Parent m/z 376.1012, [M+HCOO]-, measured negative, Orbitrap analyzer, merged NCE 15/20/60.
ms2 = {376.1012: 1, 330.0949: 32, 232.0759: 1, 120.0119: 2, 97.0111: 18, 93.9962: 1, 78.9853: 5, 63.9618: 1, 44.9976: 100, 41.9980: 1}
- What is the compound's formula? C13H21N3O3S2
- Structure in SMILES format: c1sc(C(=O)NCCN2CCN(S(C)(=O)=O)CC2)cc1C
